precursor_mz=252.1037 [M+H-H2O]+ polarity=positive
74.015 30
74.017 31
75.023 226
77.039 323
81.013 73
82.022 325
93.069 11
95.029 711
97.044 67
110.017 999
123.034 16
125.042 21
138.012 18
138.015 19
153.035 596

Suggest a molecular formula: C13H16FNO4. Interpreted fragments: 153.035 C8H6FO2+; 110.017 C6H3FO+; 95.029 C6H4F+; 82.022 C5H3F+; 77.039 C6H5+. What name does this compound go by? 3-[(2-fluoro-4-methoxyphenyl)formamido]-2-methylbutanoic acid. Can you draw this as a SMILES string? COc1ccc(C(=O)NC(C)C(C)C(=O)O)c(F)c1. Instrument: Bruker timsTOF Pro 2. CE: 60 eV. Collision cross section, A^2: 150.6.
